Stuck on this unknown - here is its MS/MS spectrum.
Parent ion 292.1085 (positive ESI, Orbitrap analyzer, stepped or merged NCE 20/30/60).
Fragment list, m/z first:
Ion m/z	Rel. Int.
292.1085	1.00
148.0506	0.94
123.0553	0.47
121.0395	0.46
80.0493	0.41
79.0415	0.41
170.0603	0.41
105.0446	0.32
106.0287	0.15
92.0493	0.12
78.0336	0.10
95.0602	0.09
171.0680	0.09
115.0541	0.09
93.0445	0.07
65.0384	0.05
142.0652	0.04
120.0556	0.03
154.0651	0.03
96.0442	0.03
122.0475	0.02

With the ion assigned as [M+H]+, the free molecule has mass 292.1085 - 1.0073 = 291.1012.
5 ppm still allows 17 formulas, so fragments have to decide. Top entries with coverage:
C9H15ClFN7O +0.5 ppm, 76%
C8H15FN7O2P +1.2 ppm, 100%
C17H13N3O2 +1.5 ppm, 100%
C14H14FN3O3 -2.4 ppm, 100%
C9H17N5O4S +3.8 ppm, 75%
Tied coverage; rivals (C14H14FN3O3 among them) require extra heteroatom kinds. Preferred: C17H13N3O2, +1.5 ppm, RDBE 13.
Fragment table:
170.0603 C11H8NO+, loss of C6H6N2O
148.0506 C7H6N3O+, loss of C10H8O
123.0553 C6H7N2O+, loss of C11H7NO
121.0395 C6H5N2O+, loss of C11H9NO
106.0287 C6H4NO+, loss of C11H10N2O
105.0446 C6H5N2+, loss of C11H9NO2
80.0493 C5H6N+, loss of C12H8N2O2
79.0415 C5H5N+, loss of C12H9N2O2
78.0336 C5H4N+, loss of C12H10N2O2
Substructures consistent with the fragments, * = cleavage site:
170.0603 *N=Cc1c(O)ccc2ccccc12
148.0506 *C=NNC(=O)c1ccncc1
123.0553 *NC(=O)c1ccncc1
121.0395 *NC(=O)c1ccncc1
The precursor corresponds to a C17H13N3O2 species with structure c1cc(O)c(C=NNC(=O)c2ccncc2)c2ccccc12.
Class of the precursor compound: Naphthalenes / Naphthols and derivatives
